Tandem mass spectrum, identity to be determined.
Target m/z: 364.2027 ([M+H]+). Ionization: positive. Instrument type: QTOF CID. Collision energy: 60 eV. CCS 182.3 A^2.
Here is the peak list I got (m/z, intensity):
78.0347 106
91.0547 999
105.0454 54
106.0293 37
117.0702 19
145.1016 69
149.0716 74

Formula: C22H25N3O2
Smiles: O=C(c1ccccn1)N1CCN(C(=O)C2(c3ccccc3)CCCC2)CC1
